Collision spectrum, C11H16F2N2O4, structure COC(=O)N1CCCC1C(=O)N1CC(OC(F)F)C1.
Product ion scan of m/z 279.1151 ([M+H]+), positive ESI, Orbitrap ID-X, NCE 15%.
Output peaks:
Strong (over 30%):
128.0706 [C6H10NO2+]
Medium (5 to 30%):
156.0655 [C7H10NO3+],247.0892 [C10H13F2N2O3+],279.1156 [C11H17F2N2O4+]
Weak (up to 5%):
219.0943 [C9H13F2N2O2+]
